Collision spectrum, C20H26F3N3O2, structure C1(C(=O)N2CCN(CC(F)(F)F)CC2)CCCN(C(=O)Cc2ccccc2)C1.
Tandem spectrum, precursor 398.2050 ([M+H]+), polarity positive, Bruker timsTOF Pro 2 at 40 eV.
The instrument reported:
**dominant (above 30% of base peak)** 84.081 112.076 280.163
**intermediate (5-30%)** 91.054 169.095 202.123 230.117
**minor (below 5%)** 181.095 251.137 380.194 398.205
